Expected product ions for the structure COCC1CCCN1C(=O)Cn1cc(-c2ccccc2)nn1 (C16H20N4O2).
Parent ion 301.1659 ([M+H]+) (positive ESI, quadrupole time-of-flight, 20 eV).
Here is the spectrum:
strong (>30%): 98.074 112.076 114.092 128.108 130.066 142.087 156.102 241.134 273.161 301.166
medium (5-30%): 84.082 98.097 125.084 126.092 157.110 196.113
